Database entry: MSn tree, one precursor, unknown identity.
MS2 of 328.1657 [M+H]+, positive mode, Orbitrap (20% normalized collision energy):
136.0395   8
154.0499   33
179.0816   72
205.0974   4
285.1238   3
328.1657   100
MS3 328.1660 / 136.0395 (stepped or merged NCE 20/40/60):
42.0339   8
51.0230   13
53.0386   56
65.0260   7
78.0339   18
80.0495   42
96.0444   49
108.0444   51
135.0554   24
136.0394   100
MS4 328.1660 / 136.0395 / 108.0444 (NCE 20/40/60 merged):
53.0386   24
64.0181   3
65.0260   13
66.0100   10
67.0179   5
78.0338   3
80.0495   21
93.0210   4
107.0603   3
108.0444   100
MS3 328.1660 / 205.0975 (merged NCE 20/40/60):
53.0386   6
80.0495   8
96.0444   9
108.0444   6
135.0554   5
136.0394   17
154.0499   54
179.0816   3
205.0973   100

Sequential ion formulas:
C18H22N3O3+, minus C11H16N2O gives C7H6NO2+, minus CO gives C6H6NO+
C18H22N3O3+, minus C7H9NO gives C11H13N2O2+
formula	C18H21N3O3
smiles	Cn1cccc(C(=O)N2CCN(c3ccccc3OC)CC2)c1=O
name	3-[4-(2-methoxyphenyl)piperazine-1-carbonyl]-1-methyl-1,2-dihydropyridin-2-one
